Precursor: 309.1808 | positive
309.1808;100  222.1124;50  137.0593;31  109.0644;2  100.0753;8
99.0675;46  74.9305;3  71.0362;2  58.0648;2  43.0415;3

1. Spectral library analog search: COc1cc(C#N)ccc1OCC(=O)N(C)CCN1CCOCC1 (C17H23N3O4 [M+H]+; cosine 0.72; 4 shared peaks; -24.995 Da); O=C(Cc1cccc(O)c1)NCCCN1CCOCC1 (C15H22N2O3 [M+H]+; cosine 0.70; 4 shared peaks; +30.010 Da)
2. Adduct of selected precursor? [M+H]+
3. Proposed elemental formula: C16H24N2O4
4. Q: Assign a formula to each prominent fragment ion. 222.1124 C12H16NO3+, 137.0593 C8H9O2+, 100.0753 C5H10NO+, 99.0675 C5H9NO+, 43.0415 C2H5N+
5. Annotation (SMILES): COc1ccc(OCC(=O)NCCCN2CCOCC2)cc1
6. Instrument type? Orbitrap ID-X
7. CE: stepped or merged NCE 15/20/30/60
